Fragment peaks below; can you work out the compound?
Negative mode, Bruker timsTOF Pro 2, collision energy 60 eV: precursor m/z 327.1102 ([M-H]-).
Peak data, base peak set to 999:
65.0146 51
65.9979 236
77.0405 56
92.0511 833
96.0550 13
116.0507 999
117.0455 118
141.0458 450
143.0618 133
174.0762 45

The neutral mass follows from [M-H]- as 327.1102 + 1.0073 = 328.1175 Da.
Considering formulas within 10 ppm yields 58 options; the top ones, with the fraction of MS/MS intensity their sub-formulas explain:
C16H16N4O4 +1.0 ppm, 100%
C13H17FN4O5 -2.5 ppm, 100%
C11H17ClN8O2 +3.6 ppm, 100%
Equal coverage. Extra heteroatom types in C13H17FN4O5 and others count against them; C16H16N4O4 stands (+1.0 ppm, RDBE 11).
Working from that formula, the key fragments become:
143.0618 C9H7N2-, loss of C7H8N2O4
141.0458 C9H5N2-, loss of C7H10N2O4
77.0405 C6H5-, loss of C10H10N4O4
65.0146 C3HN2-, loss of C13H14N2O4
These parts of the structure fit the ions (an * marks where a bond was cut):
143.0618 *c1cc(*)n(-c2ccccc2)n1
141.0458 *c1cc(*)n(-c2ccccc2)n1
77.0405 *c1ccccc1
Taken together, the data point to 5-[(1-methyl-5-oxopyrrolidin-3-yl)carbamoyl]-1-phenyl-1H-pyrazole-3-carboxylic acid (C16H16N4O4; CN1CC(NC(=O)c2cc(C(=O)O)nn2-c2ccccc2)CC1=O).
